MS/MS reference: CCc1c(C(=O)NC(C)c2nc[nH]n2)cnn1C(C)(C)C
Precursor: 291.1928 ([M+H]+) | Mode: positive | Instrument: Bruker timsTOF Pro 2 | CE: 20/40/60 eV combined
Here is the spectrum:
abundant at m/z 123.056 179.119.
less abundant at m/z 95.061.
low abundance at m/z 108.032.
